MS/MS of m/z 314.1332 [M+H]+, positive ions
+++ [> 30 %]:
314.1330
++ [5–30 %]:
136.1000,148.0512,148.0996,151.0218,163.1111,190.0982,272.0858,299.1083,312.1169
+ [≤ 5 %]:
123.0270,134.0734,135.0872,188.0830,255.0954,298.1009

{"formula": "C17H19N3OS", "neutral_losses": "CH3 (a methyl radical) to 299.1083", "smiles": "CSc1ccccc1C(=O)Nc1ccc(N2CCCC2)nc1", "name": "2-(methylsulfanyl)-N-[6-(pyrrolidin-1-yl)pyridin-3-yl]benzamide", "instrument": "Bruker timsTOF Pro 2", "collision_energy": "stepped 20/40/60 eV", "ccs": "178.6"}
